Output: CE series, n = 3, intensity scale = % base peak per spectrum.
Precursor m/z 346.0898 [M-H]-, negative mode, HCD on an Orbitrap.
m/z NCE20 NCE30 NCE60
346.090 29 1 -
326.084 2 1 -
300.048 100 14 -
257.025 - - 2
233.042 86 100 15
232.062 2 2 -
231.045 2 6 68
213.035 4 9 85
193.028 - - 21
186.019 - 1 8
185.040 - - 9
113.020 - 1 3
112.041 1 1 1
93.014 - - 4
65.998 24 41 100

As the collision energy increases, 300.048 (C16H8F2NO3-) gives way to 65.998 (C3NO-) as the dominant ion.
{"formula": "C18H15F2NO4", "class": "Neoflavonoids", "smiles": "O1C(N)=C(C(=O)OCC)C(c2ccc(F)cc2F)c2ccc(O)cc21", "name": "ethyl 2-amino-4-(2,4-difluorophenyl)-7-hydroxy-4H-chromene-3-carboxylate"}
